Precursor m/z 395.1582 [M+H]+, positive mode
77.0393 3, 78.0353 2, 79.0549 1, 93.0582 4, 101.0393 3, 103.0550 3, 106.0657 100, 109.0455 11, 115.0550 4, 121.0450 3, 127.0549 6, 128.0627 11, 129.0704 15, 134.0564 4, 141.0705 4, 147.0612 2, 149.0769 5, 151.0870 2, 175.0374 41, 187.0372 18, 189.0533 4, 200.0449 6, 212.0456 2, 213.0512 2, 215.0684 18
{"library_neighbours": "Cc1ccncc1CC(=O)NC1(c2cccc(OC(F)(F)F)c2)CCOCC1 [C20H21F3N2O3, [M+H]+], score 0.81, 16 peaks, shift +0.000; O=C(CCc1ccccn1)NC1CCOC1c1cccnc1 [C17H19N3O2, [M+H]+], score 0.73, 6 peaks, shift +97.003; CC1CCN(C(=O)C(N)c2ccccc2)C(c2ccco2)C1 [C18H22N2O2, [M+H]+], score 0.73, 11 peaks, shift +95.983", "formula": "C20H21F3N2O3", "groups": "amide; benzene ring; pyridine; trifluoromethyl", "name": "3-(pyridin-4-yl)-N-{4-[3-(trifluoromethoxy)phenyl]oxan-4-yl}propanamide", "smiles": "O=C(CCc1ccncc1)NC1(c2cccc(OC(F)(F)F)c2)CCOCC1", "instrument": "Bruker timsTOF Pro 2", "collision_energy": "60 eV", "ccs": "185.1"}
